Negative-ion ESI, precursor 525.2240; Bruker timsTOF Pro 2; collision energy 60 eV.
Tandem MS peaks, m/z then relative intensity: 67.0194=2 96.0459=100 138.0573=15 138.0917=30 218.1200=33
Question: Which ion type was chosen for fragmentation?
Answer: [2M-H]-
Question: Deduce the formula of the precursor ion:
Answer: C28H33N2O8-
Question: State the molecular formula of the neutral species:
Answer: C14H17NO4
Question: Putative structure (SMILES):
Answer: O=C(CC1=CCCCC1)NCc1ccc(C(=O)O)o1
Question: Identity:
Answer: 5-{[2-(cyclohex-1-en-1-yl)acetamido]methyl}furan-2-carboxylic acid
